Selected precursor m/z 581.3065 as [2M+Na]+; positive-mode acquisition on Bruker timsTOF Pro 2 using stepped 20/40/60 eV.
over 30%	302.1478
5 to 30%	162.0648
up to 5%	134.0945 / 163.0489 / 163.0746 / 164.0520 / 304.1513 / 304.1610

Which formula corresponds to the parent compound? C14H21N3O3. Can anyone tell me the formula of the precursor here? C28H42N6NaO6+. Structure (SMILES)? Cc1c(C(=O)NC2(C(=O)O)CCCCCC2)cnn1C.
